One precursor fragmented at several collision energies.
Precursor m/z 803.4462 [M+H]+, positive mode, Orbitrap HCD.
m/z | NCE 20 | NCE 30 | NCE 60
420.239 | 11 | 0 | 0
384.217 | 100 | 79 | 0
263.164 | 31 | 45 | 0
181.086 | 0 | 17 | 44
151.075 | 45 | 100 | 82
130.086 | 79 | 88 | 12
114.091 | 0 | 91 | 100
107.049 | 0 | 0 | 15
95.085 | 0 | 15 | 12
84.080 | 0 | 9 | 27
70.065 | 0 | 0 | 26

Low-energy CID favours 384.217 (C23H30NO4+), whereas high-energy CID favours 114.091 (C6H12NO+).
What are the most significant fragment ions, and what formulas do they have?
420.239 C23H34NO6+; 384.217 C23H30NO4+; 263.164 C16H23O3+; 181.086 C10H13O3+; 151.075 C9H11O2+; 130.086 C6H12NO2+; 114.091 C6H12NO+; 107.049 C7H7O+
Elemental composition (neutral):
C46H62N2O10
Deduced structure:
O(C)c1cc(C(C(=O)N2CCCCC2C(=O)OC(CCc2ccc(OC)c(OC)c2)c2cccc(OCCN3CCOCC3)c2)C2CCCCC2)cc(OC)c1OC
Proper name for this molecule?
SAFit2
